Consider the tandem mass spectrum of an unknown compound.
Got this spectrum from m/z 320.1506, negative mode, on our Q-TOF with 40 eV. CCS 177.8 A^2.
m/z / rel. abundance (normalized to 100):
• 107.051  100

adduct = [M-H]-
neutral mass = 321.1576
precursor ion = C17H22NO5-
fragments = 107.051 C7H7O-
formula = C17H23NO5
name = 2-{4-[4-(3-methylphenoxy)butanoyl]morpholin-2-yl}acetic acid
smiles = Cc1cccc(OCCCC(=O)N2CCOC(CC(=O)O)C2)c1
